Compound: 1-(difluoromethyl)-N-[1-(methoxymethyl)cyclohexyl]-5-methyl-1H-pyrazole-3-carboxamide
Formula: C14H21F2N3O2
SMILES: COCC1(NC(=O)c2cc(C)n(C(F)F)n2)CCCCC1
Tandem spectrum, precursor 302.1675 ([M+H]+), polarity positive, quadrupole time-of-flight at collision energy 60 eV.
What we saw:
| m/z | rel. int. |
|---|---|
| 109.040 | 999 |
| 159.038 | 546 |
| 95.086 | 219 |
| 93.071 | 59 |
| 81.045 | 31 |
| 131.043 | 28 |
| 91.055 | 24 |
| 67.055 | 21 |
| 77.039 | 20 |
